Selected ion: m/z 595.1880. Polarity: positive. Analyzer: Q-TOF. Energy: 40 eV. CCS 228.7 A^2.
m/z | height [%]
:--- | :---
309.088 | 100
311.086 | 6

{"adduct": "[2M+Na]+", "neutral_mass": "286.0987", "formula": "C12H18N2O4S", "fragments": "309.088 C12H18N2NaO4S+"}
